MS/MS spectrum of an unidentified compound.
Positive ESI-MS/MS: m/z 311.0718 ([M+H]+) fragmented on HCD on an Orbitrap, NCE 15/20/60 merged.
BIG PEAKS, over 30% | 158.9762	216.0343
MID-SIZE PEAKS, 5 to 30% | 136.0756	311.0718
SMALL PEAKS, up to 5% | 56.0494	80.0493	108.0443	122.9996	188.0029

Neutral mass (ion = [M+H]+): 311.0718 - 1.0073 = 310.0645 Da.
Accurate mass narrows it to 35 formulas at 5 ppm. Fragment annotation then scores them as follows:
C10H13ClF2N4O3 +0.3 ppm, 100%
C9H13F2N4O4P +0.9 ppm, 100%
C15H16Cl2N2O +1.8 ppm, 100%
C12H17Cl2FN2O2 -1.9 ppm, 100%
C14H16ClN2O2P +2.4 ppm, 100%
Candidate C15H16Cl2N2O preferred (+1.8 ppm, RDBE 8); candidates such as C10H13ClF2N4O3 achieve the same coverage only with more heteroatom kinds.
Fragment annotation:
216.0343 C10H12Cl2N+, loss of C5H5NO
158.9762 C7H5Cl2+, loss of C8H12N2O
136.0756 C8H10NO+, loss of C7H7Cl2N
56.0494 C3H6N+, loss of C12H11Cl2NO
Fragment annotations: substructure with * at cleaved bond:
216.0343 *CCCNCc1cccc(Cl)c1Cl
158.9762 *Cc1cccc(Cl)c1Cl
136.0756 *CCCOc1ccccn1
Answer: C15H16Cl2N2O, Clc1cccc(CNCCCOc2ccccn2)c1Cl
